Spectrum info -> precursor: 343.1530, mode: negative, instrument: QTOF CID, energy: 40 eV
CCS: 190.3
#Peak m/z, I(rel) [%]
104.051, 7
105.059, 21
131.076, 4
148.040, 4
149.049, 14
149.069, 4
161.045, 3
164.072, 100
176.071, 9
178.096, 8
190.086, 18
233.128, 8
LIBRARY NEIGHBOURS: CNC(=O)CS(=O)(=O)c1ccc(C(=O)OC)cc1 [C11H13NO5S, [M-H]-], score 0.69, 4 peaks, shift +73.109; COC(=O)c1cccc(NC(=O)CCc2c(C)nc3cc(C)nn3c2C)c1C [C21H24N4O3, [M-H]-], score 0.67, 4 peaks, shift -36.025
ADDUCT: [M-H]-
FORMULA: C16H20N6O3
SMILES: COC(=O)c1ccc(N2CCN(C(=O)Cn3cnnn3)C(C)C2)cc1
